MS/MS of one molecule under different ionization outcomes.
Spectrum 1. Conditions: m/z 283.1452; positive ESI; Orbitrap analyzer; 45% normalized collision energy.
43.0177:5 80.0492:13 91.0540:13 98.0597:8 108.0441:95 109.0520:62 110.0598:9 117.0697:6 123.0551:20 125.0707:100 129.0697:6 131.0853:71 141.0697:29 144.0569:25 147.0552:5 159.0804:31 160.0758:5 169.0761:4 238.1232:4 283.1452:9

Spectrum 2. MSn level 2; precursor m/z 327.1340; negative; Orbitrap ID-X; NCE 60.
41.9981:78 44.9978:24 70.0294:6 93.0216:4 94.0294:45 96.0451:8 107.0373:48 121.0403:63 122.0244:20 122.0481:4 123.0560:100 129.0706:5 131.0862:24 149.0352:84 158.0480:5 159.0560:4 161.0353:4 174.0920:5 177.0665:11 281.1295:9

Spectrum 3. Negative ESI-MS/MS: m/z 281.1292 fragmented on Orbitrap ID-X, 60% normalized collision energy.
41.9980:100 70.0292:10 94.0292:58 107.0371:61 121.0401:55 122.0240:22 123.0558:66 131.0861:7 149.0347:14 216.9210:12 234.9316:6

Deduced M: 282.1379 from 283.1452 as [M+H]+; 282.1358 from 327.1340 as [M+HCOO]-; 282.1365 from 281.1292 as [M-H]-.
{"formula": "C17H18N2O2", "fragments": "from the [M+H]+ precursor, 159.0804 C11H11O+; 131.0853 C10H11+; 125.0707 C6H9N2O+; 109.0520 C6H7NO+; 108.0441 C6H6NO+", "smiles": "CC1(c2ccccc2)CC1C(=O)NCc1cncc(O)c1"}
